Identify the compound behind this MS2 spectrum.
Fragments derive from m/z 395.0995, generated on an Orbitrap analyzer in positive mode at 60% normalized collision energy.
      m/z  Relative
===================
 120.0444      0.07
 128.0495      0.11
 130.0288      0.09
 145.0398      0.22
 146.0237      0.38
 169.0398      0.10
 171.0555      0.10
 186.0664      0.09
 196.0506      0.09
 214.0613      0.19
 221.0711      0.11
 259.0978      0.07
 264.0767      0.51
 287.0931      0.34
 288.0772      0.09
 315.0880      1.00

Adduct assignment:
[M+H]+
Formula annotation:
C19H14N4O6
Deduced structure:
O=C(O)c1cc(Nc2ccccc2C(=O)O)nc(Nc2ccccc2C(=O)O)n1
